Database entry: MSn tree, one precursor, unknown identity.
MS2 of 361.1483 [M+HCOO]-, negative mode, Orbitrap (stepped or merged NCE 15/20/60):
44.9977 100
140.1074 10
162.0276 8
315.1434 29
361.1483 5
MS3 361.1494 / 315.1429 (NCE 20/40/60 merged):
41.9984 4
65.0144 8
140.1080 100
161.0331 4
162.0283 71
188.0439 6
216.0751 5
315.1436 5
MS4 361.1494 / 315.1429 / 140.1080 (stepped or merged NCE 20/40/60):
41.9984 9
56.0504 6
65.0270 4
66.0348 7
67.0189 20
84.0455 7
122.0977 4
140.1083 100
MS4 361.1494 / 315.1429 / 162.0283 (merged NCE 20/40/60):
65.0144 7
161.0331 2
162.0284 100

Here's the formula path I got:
C15H20F3N4O3-, minus CH2O2 gives C14H18F3N4O-, minus C6H4F3N3 gives C8H14NO-
C15H20F3N4O3-, minus CH2O2 gives C14H18F3N4O-, minus C9H15NO gives C5H3F3N3-
Formula	C14H19F3N4O
Smiles	C1CN(c2cc(C(F)(F)F)ncn2)CC1C(=O)NC(C)(C)C
